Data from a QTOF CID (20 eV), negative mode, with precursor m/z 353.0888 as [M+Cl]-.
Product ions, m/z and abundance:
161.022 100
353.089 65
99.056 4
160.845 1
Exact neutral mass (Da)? 318.1191
Formula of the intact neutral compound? C14H17F3N2O3
Structure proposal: c1cc(OCCNC(=O)C2CC(O)CN2)ccc1C(F)(F)F
